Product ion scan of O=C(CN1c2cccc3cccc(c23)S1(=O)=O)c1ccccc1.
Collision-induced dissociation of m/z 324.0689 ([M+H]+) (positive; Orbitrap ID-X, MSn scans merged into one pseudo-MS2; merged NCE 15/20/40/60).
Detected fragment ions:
mz,intensity,formula
50.0150,25,
51.0229,751,
53.0384,47,
65.0385,20,
77.0384,709,C6H5+
91.0539,76,C7H7+
95.0489,363,
105.0331,999,C7H5O+
119.0487,32,C8H7O+
127.0539,27,C10H7+
140.0493,24,C10H6N+
145.0647,23,
154.0648,35,C11H8N+
155.0602,32,
158.0184,27,
185.0291,104,
218.0269,52,C11H8NO2S+
260.1065,27,C18H14NO+
306.0578,84,C18H12NO2S+
324.0670,158,C18H14NO3S+
